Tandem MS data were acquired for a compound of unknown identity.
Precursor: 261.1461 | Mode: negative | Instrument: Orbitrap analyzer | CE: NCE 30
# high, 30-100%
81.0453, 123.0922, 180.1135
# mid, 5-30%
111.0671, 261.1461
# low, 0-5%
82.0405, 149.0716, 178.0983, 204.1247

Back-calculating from [M-H]-, 261.1461 + 1.0073 yields a neutral mass of 262.1534 Da.
Mass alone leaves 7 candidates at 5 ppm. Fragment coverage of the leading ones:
C12H26N2S2 -1.4 ppm, 37%
C11H22N2O5 +1.9 ppm, 37%
C12H18N6O -3.2 ppm, 100%
Anyone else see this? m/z 180.1135 fits C9H14N3O- from C12H18N6O but nothing from C12H26N2S2.
Top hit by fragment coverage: C12H18N6O [-3.2 ppm, RDBE 7]
With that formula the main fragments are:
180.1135 C9H14N3O-, loss of C3H3N3
123.0922 C7H11N2-, loss of C5H6N4O
111.0671 C4H7N4-, loss of C8H10N2O
81.0453 C4H5N2-, loss of C8H12N4O
Structure: Cc1c(C(=O)N(C)Cc2ncn[nH]2)cnn1C(C)C (C12H18N6O).
